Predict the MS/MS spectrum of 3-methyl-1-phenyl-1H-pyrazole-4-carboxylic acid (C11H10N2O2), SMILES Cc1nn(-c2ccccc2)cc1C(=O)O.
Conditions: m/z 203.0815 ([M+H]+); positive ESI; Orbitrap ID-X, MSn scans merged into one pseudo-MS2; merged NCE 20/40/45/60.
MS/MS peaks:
65.0385 16
89.0384 19
91.0541 41
117.0572 34
118.0650 21
159.0915 33 C10H11N2+
185.0709 35 C11H9N2O+
203.0815 100 C11H11N2O2+
